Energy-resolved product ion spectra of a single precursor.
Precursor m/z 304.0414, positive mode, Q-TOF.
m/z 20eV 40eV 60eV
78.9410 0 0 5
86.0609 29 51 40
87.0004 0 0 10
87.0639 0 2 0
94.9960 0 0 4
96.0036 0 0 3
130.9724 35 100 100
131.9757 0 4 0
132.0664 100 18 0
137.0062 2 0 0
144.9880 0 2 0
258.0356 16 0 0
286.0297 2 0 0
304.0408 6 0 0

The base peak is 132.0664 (C5H10NO3+) when the collision energy is low and 130.9724 (C5H4ClS+) when it is high.
1. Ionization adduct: [M+H]+
2. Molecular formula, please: C12H14ClNO4S
3. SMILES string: O=C(O)C1COCCN1C(=O)CCc1ccc(Cl)s1
